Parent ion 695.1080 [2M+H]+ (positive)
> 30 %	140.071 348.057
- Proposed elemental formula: C16H14ClN3O2S
- Give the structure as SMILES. CN1CCC(c2nc(-c3sc4ccccc4c3Cl)no2)CC1=O
- Instrument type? Bruker timsTOF Pro 2
- CE: 40 eV
- Collision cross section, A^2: 238.8
